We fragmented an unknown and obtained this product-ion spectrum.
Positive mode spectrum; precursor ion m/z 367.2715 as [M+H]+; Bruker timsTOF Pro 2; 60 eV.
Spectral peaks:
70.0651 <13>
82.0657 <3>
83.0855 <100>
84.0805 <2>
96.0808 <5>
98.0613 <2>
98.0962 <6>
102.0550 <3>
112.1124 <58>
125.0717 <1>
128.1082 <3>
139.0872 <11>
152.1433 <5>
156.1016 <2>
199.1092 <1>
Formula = C19H34N4O3
Smiles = COCC(=O)N1CCC(NC(=O)NCC2CCN2C2CCCCC2)CC1
Name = 3-[(1-cyclohexylazetidin-2-yl)methyl]-1-[1-(2-methoxyacetyl)piperidin-4-yl]urea
